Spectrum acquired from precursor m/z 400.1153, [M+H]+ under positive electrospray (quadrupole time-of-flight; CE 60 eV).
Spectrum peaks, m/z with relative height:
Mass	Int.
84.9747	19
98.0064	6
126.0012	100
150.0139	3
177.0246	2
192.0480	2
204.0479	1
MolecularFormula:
C20H21N3O2S2
Tentative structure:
COc1ccccc1-c1csc(C2CCN(C(=O)c3csnc3C)CC2)n1
Title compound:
4-[4-(2-methoxyphenyl)-1,3-thiazol-2-yl]-1-(3-methyl-1,2-thiazole-4-carbonyl)piperidine
